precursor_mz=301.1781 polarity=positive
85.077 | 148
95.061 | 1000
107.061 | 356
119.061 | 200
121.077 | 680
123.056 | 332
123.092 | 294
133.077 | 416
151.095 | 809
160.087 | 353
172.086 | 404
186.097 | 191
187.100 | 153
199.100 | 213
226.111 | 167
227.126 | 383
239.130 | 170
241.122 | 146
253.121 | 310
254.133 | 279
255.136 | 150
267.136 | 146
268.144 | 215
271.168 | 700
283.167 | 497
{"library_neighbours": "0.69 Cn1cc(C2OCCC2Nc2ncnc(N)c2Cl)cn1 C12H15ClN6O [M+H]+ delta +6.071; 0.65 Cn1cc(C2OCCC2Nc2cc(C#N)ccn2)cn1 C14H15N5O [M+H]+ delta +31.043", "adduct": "[M+H]+", "candidate_formulas": "C12H21FN6O2 (-0.6 ppm), C15H20N6O (+3.2 ppm), C15H28N2S2 (+4.8 ppm); 22 CHNOPSFCl formulas within 10 ppm", "formula": "C15H20N6O", "fragments": "283.167 C15H19N6+, 271.168 C14H19N6+, 133.077 C8H9N2+, 121.077 C7H9N2+, 95.061 C5H7N2+", "neutral_losses": "H2O (water) to 283.167; CH2O (formaldehyde) to 271.168", "smiles": "Cn1cc(C2OCCC2Nc2cc(NC3CC3)ncn2)cn1", "name": "N4-cyclopropyl-N6-[(2R,3S)-2-(1-methyl-1H-pyrazol-4-yl)oxolan-3-yl]pyrimidine-4,6-diamine", "instrument": "Bruker timsTOF Pro 2", "collision_energy": "40 eV"}
